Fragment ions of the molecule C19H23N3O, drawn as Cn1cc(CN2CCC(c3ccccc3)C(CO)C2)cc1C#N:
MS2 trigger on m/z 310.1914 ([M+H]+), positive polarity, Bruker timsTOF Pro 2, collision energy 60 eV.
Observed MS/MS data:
65.039 [5] <C5H5+>; 78.034 [7] <C5H4N+>; 92.050 [24] <C6H6N+>; 93.048 [6]; 103.029 [8] <C6H3N2+>; 118.052 [6] <C7H6N2+>;
119.061 [100] <C7H7N2+>
CCS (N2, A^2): 181.6
